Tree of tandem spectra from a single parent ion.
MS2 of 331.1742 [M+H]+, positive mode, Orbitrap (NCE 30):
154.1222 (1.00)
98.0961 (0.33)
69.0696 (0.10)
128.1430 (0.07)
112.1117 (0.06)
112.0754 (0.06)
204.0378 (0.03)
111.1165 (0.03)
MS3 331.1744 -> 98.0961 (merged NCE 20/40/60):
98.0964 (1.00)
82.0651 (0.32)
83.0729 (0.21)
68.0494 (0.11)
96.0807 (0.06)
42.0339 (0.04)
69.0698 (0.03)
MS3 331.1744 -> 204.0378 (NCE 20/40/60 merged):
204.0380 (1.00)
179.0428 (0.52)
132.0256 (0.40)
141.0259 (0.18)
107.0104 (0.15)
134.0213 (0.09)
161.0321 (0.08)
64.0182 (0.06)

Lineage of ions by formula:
C15H22F3N4O+ -(C9H10F3N3O)-> C6H12N+
C15H22F3N4O+ -(C8H17N)-> C7H5F3N3O+
{"formula": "C15H21F3N4O", "smiles": "CC1CCN(C(=O)NCc2nccc(C(F)(F)F)n2)CC1(C)C"}
